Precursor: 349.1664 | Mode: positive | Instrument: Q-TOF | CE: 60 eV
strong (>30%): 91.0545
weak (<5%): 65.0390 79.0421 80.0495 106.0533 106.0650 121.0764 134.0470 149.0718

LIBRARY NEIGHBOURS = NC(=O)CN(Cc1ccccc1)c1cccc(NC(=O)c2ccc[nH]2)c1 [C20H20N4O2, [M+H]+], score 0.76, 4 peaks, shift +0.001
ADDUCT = [M+H]+
NEUTRAL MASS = 348.1586
FORMULA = C20H20N4O2
SMILES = CC(NC(=O)Nc1cccn(Cc2ccccc2)c1=O)c1ccncc1
NAME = 3-(1-benzyl-2-oxo-1,2-dihydropyridin-3-yl)-1-[1-(pyridin-4-yl)ethyl]urea
